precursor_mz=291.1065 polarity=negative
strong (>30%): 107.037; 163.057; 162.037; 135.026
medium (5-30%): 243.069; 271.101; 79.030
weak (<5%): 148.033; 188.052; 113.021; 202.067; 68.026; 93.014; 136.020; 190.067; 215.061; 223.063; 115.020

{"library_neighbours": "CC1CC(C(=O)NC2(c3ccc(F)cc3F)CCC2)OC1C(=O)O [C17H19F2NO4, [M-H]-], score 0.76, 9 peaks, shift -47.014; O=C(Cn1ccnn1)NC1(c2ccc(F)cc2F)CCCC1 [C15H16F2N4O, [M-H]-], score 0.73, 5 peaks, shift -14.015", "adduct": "[M-H]-", "candidate_formulas": "C14H14F2N4O (+0.7 ppm), C11H21ClN4OS (+4.5 ppm), C10H21N4O2PS (+5.1 ppm), C12H20O8 (-7.0 ppm); 33 CHNOPSFCl formulas within 10 ppm", "formula": "C14H14F2N4O", "fragments": "271.101 C14H12FN4O-; 243.069 C12H8FN4O-; 188.052 C11H7FNO-; 162.037 C9H5FNO-; 107.037 C4H3N4-", "groups": "amide; benzene ring; aryl fluoride", "smiles": "n1nccn1CC(=O)NC1(c2ccc(F)cc2F)CCC1", "name": "N-[1-(2,4-difluorophenyl)cyclobutyl]-2-(1H-1,2,3-triazol-1-yl)acetamide", "instrument": "Bruker timsTOF Pro 2", "collision_energy": "stepped 20/40/60 eV", "ccs": "163.7"}
